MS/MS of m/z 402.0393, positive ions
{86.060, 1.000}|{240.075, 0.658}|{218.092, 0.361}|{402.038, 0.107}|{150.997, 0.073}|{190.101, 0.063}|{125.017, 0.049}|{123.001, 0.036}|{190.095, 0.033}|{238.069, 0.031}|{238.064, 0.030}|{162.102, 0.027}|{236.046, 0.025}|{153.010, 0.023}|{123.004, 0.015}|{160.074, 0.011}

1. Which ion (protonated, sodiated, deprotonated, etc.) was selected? [M+Na]+
2. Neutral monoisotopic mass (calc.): 379.0490
3. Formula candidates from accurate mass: C10H14ClF4N5O2S (+2.1 ppm), C17H15Cl2N3O3 (+2.7 ppm), C14H15F2NO7S (-9.6 ppm); 161 CHNOPSFCl formulas within 10 ppm
4. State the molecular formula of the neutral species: C17H15Cl2N3O3
5. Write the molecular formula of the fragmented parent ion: C17H15Cl2N3NaO3+
6. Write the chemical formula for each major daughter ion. 240.075 C11H11N3NaO2+; 218.092 C11H12N3O2+; 190.095 C8H13N3NaO+; 123.001 C7H4Cl+; 86.060 C4H8NO+
7. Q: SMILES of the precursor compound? c12nccc(C)c1NC(=O)CN2C(=O)C(C)Oc1cccc(Cl)c1Cl
8. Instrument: Bruker timsTOF Pro 2
9. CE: 20/40/60 eV combined
10. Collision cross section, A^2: 194.6
